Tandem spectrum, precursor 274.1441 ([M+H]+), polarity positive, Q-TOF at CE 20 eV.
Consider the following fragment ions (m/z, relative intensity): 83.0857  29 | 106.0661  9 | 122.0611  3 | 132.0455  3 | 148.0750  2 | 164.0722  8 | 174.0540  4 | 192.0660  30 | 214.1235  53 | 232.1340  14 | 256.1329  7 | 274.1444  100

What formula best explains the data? C16H19NO3
Which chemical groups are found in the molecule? carboxylic acid, amide, benzene ring
Assigned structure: O=C(O)CCc1ccc(NC(=O)CC2C=CCC2)cc1
Give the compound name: 3-{4-[2-(cyclopent-2-en-1-yl)acetamido]phenyl}propanoic acid
